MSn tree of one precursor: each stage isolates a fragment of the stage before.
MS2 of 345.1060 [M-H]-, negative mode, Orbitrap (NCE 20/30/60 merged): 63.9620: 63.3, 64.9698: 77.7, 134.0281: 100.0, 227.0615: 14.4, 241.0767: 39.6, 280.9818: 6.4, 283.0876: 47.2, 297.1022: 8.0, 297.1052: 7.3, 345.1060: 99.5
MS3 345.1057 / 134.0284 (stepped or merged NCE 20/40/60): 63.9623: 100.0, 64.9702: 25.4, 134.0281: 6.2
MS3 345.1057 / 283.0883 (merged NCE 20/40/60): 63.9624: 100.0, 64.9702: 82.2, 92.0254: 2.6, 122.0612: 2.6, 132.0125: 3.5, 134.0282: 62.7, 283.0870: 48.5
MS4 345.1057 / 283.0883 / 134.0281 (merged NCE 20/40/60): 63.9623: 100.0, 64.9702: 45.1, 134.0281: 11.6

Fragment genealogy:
C13H21N4O3S2-, minus C9H13N3OS gives C4H8NO2S-
C13H21N4O3S2-, minus C2H6S gives C11H15N4O3S-, minus C7H7N3O gives C4H8NO2S-
Assigned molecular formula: C13H22N4O3S2. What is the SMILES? CSCC(C)(O)CNc1ccc(S(=O)(=O)NCC2CC2)nn1.
